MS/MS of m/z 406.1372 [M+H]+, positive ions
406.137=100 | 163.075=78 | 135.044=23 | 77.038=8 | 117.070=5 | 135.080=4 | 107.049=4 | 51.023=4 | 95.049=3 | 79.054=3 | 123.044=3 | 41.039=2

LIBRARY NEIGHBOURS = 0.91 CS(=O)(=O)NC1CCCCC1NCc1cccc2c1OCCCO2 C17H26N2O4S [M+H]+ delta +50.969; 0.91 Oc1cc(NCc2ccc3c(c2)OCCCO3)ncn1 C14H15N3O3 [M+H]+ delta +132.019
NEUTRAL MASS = 405.1300
FORMULA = C20H18F3N3O3
PRECURSOR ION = C20H19F3N3O3+
DIAGNOSTIC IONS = 107.049 = hydroxybenzyl; 77.038 = phenyl
SMILES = FC(F)(F)c1nc2ccccc2n1CC(=O)NCc1ccc2c(c1)OCCCO2
NAME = N-[(3,4-DIHYDRO-2H-1,5-BENZODIOXEPIN-7-YL)METHYL]-2-[2-(TRIFLUOROMETHYL)-1H-1,3-BENZODIAZOL-1-YL]ACETAMIDE
INSTRUMENT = Orbitrap ID-X, MSn scans merged into one pseudo-MS2
COLLISION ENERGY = merged NCE 15/20/40/45/60
